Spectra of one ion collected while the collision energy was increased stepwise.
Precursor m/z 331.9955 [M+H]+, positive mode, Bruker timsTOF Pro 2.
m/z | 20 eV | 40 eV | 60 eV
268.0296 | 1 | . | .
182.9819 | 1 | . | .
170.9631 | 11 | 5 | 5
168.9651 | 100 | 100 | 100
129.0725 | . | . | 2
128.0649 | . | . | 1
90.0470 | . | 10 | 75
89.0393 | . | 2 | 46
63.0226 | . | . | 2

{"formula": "C12H14BrNO3S", "smiles": "C=CCNC(=O)CS(=O)(=O)Cc1ccc(Br)cc1"}
